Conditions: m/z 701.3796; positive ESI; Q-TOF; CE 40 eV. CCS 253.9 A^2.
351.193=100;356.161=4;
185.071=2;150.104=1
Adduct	[2M+H]+
Neutral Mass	350.1855
Formula	C19H22N6O
Groups	amide; benzene ring; pyrazole
Smiles	O=C(NCc1nnc2n1CCCCC2)c1cnn(Cc2ccccc2)c1
